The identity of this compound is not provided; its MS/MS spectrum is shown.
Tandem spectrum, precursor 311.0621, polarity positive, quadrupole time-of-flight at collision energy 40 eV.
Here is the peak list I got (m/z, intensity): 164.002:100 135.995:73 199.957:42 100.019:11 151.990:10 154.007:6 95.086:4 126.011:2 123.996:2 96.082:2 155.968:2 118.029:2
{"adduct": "[M+H]+", "formula": "C14H15ClN2O2S", "smiles": "CC1=C(C)CN(S(=O)(=O)c2ccc(C#N)cc2Cl)CC1"}
